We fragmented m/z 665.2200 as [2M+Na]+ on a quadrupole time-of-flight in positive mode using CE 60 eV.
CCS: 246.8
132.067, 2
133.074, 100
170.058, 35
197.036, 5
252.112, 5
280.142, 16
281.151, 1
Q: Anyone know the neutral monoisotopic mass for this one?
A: 321.1147
Q: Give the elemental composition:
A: C15H19N3O3S
Q: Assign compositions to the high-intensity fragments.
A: 197.036 C6H10N2NaO2S+; 170.058 C9H9NNaO+; 133.074 C6H10N2Na+
Q: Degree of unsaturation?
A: 8
Q: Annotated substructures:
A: phenol; aniline nitrogen; sulfonamide; benzene ring; imidazole
Q: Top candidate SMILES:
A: CC(C)n1cnc(S(=O)(=O)N2CCCc3cccc(O)c32)c1
